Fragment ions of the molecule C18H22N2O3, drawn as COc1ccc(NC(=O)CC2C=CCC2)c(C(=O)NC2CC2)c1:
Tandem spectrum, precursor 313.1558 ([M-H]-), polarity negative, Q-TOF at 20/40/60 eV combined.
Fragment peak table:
"m/z","INTENSITY","Ion"
"107.0379","223","C6H5NO-"
"118.0304","153","C7H4NO-"
"134.0247","110",""
"160.0275","23",""
"161.0360","556","C8H5N2O2-"
"174.0563","75","C10H8NO2-"
"189.0671","50","C10H9N2O2-"
"190.0751","394","C10H10N2O2-"
"205.0982","1000","C11H13N2O2-"
"215.0949","25","C13H13NO2-"
"217.0623","62","C11H9N2O3-"
"270.1121","20","C16H16NO3-"
"280.1224","34","C17H16N2O2-"
"295.1464","54","C18H19N2O2-"
"298.1324","66","C17H18N2O3-"
"313.1564","625","C18H21N2O3-"
Collision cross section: 181.3
